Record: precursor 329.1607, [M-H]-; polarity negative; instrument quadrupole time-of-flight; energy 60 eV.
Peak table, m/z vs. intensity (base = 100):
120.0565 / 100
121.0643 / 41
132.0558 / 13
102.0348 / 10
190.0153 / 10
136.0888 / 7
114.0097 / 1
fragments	132.0558 C7H6N3-; 121.0643 C8H9O-; 120.0565 C6H6N3-
formula	C15H21F3N4O
rdbe	6
smiles	C1Cc2nnn(C)c2C(C(=O)NCC2(C(F)(F)F)CCCC2)C1
